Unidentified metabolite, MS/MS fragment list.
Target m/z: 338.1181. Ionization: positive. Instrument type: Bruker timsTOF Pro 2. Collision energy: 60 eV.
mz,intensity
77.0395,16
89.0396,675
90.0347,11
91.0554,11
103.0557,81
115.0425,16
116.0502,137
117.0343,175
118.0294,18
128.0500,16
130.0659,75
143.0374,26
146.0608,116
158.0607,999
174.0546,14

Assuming [M+H]+, subtracting the adduct gives 338.1181 - 1.0073 = 337.1108 Da for the neutral.
Of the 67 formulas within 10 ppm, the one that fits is C15H19N3O4S (+3.5 ppm, RDBE 8).
Explaining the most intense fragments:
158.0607 C10H8NO+, loss of C5H12N2O3S
146.0608 C9H8NO+, loss of C6H12N2O3S
130.0659 C9H8N+, loss of C6H12N2O4S
116.0502 C8H6N+, loss of C7H14N2O4S
Each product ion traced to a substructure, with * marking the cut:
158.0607 *c1ccc(-c2coc(C)n2)cc1
146.0608 *c1ccc(-c2coc(*)n2)cc1
The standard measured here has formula C15H19N3O4S and structure Cc1nc(-c2ccc(S(=O)(=O)N(C)CC(=O)N(C)C)cc2)co1.
